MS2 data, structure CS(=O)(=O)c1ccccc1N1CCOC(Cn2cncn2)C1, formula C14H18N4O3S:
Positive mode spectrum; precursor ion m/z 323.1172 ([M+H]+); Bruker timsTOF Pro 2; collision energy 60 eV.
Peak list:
77.0395 21 C6H5+
91.0550 18
92.0504 33 C6H6N+
104.0502 100 C7H6N+
109.0114 21 C6H5S+
118.0658 96 C8H8N+
130.0658 85 C9H8N+
156.0817 21 C11H10N+
CCS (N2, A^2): 168.2
